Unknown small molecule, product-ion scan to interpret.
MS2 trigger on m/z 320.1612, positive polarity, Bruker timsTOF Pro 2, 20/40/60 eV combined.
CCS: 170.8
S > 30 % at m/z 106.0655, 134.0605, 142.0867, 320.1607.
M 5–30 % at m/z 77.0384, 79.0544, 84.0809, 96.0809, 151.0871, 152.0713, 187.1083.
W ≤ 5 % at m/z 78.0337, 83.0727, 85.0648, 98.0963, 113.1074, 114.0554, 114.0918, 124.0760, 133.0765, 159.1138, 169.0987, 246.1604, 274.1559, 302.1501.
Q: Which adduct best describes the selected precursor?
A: [M+H]+
Q: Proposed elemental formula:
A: C16H21N3O4
Q: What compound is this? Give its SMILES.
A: Cc1ccncc1CC(=O)NC1CCCCN(CC(=O)O)C1=O
